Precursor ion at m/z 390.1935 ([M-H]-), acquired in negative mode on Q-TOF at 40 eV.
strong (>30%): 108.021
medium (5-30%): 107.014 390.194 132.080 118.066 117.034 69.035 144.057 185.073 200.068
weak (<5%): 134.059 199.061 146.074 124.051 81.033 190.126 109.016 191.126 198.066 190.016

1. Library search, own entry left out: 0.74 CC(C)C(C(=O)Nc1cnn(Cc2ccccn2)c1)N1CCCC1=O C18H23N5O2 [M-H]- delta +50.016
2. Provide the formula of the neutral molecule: C22H25N5O2
3. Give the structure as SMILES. O=C(Nc1cnn(Cc2ccccn2)c1)C(c1ccccc1)N1CCC(O)CC1
